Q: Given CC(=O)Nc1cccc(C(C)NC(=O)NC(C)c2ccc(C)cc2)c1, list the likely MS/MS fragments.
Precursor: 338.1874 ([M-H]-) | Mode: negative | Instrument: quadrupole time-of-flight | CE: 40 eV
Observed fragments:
203.080  3
178.100  4 C9H12N3O-
177.103  100 C10H13N2O-
161.073  10 C9H9N2O-
160.077  61 C10H10NO-
135.093  60 C8H11N2-
134.062  17 C8H8NO-
118.066  10 C8H8N-
118.029  9 C7H4NO-
92.048  4
Ion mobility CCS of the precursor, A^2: 184.4
